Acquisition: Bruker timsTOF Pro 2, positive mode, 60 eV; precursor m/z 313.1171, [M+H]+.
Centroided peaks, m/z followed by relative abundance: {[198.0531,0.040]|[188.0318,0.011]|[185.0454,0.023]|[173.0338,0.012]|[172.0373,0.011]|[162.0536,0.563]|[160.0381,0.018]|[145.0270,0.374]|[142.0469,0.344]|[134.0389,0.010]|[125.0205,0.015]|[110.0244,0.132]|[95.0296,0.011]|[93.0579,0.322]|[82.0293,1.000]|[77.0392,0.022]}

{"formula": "C15H15F3N2O2", "smiles": "CC(C)N(C(=O)Cc1ccon1)c1cccc(C(F)(F)F)c1"}
